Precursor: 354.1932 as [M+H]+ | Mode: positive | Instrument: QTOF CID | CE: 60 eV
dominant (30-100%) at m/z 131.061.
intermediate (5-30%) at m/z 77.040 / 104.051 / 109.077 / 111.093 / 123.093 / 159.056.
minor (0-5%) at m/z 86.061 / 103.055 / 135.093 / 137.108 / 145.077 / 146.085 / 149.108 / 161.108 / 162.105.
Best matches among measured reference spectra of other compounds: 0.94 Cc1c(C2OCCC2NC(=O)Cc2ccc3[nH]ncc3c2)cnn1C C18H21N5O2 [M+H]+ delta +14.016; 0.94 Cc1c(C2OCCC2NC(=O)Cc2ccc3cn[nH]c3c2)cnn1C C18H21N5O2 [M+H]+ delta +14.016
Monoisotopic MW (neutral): 353.1852
Q: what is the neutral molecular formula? C19H23N5O2
Anyone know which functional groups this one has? amide, benzene ring, pyrazole
Structure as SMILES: c12ccccc1[nH]nc2CC(=O)NC1CCOC1c1c(C)nn(C)c1C
Can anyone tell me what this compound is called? 2-(1H-indazol-3-yl)-N-[(2R,3S)-2-(1,3,5-trimethyl-1H-pyrazol-4-yl)oxolan-3-yl]acetamide
